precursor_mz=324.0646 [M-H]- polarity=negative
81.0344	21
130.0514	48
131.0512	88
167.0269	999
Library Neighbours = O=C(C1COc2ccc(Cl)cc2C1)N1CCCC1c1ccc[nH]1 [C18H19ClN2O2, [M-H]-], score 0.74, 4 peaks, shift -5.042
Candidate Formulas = C15H16ClNO5 (+0.5 ppm), C10H13F2N3O7 (-0.9 ppm), C16H20ClNS2 (-2.1 ppm), C10H13F6NO4 (-9.2 ppm), C10H12N7O4P (+9.3 ppm); 76 CHNOPSFCl formulas within 10 ppm
Formula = C15H16ClNO5
Smiles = O=C(O)C1COCCN1C(=O)C1COc2ccc(Cl)cc2C1
Name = 4-(6-chloro-3,4-dihydro-2H-1-benzopyran-3-carbonyl)morpholine-3-carboxylic acid
Instrument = Bruker timsTOF Pro 2
Collision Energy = 60 eV
Ccs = 176.9
